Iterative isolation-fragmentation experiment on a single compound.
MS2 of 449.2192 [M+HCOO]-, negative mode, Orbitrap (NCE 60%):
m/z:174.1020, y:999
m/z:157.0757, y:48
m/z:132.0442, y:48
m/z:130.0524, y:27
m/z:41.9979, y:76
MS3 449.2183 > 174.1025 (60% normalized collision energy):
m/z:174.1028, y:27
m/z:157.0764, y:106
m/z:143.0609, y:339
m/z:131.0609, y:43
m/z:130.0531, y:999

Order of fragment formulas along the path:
C25H29N4O4- -(C15H17NO4)-> C10H12N3-
1. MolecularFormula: C24H28N4O2
2. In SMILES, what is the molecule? CC(C)CC(C(=O)NCCCc1nc2ccccc2[nH]1)N1Cc2ccccc2C1=O
